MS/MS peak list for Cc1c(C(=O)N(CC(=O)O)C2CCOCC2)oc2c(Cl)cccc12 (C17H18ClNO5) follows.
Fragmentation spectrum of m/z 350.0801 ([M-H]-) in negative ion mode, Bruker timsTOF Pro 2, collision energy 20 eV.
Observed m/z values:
306.0900 100 C16H17ClNO3-
350.0789 39 C17H17ClNO5-
165.0111 28 C9H6ClO-
179.0270 10
137.0159 2 C8H6Cl-
CCS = 185.8
